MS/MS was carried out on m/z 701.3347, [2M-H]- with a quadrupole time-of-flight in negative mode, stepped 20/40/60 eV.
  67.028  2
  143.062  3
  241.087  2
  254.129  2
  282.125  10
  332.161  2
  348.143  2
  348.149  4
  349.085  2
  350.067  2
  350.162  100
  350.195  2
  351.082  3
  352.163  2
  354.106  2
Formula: C19H21N5O2
Smiles: O=C(NC1CC(Cn2cccn2)CC1O)c1cccc(-c2ccn[nH]2)c1
